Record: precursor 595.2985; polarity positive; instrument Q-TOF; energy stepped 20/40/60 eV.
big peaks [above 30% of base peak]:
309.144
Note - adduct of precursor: [2M+Na]+. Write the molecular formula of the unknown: C14H18N6O. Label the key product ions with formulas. 309.144 C14H18N6NaO+.
